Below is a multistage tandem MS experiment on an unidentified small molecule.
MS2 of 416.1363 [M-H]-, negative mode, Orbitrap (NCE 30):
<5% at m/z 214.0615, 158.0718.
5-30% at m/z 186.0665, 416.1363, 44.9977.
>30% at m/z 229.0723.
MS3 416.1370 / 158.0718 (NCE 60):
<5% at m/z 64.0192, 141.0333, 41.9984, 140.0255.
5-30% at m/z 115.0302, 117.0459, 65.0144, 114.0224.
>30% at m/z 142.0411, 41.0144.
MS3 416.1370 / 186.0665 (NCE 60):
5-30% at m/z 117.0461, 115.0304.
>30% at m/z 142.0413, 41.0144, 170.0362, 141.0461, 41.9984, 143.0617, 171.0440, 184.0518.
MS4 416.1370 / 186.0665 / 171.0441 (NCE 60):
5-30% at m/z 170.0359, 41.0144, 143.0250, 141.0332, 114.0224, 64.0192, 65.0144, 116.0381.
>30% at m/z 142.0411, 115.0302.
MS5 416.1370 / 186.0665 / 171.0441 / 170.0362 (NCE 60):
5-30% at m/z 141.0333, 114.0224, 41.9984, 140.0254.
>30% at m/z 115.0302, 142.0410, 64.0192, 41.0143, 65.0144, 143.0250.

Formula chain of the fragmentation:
C22H18N5O4-, minus C13H10N2O4 gives C9H8N3-
C22H18N5O4-, minus C12H10N2O3 gives C10H8N3O-, minus CH3 gives C9H5N3O-, minus H gives C9H4N3O-
1. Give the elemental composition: C22H19N5O4
2. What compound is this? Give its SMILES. CC1(c2cccc(-c3noc(CN4CCc5ccccc5C4=O)n3)c2)NC(=O)NC1=O
